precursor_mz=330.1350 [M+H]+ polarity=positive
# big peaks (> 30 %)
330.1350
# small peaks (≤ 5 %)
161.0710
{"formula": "C19H15N5O", "smiles": "O=C(c1cc(-n2cccc2)ccn1)N1CCn2c1nc1ccccc12", "instrument": "Orbitrap ID-X", "collision_energy": "NCE 20"}
